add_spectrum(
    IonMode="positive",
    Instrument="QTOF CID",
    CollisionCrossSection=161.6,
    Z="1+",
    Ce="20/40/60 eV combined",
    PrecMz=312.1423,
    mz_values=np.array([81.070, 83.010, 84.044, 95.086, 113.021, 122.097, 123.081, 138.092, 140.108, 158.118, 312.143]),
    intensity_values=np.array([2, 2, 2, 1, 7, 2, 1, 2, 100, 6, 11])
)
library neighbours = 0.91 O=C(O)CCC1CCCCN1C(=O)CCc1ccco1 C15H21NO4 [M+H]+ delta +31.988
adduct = [M+H]+
neutral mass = 311.1344
candidate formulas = C13H20F3NO4 (+1.9 ppm), C11H25N3O3S2 (+4.1 ppm), C15H21NO6 (-6.0 ppm), C8H18F5N5O2 (-9.8 ppm); 30 CHNOPSFCl formulas within 10 ppm
formula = C13H20F3NO4
smiles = O=C(O)CCC1CCCCN1C(=O)CCOCC(F)(F)F
